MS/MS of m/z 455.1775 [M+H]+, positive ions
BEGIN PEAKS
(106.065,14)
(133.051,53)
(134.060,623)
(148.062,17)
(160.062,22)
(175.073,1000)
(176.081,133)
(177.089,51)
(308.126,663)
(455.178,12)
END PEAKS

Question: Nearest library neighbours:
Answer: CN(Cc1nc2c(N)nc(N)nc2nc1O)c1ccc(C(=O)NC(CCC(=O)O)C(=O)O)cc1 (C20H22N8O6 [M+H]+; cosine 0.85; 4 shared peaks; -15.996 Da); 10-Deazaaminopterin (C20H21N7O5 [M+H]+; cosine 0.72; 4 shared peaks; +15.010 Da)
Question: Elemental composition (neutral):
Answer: C20H22N8O5
Question: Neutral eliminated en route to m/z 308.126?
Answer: C5H9NO4
Question: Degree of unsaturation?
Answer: 14
Question: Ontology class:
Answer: Organic acids and derivatives > Carboxylic acids and derivatives > Amino acids, peptides, and analogues
Question: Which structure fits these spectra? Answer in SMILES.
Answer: CN(Cc1cnc2nc(N)nc(N)c2n1)c1ccc(C(=O)NC(CCC(=O)O)C(=O)O)cc1
Question: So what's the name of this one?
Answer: methotrexate
Question: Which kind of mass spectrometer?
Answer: Orbitrap ID-X
Question: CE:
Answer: merged NCE 20/30/60
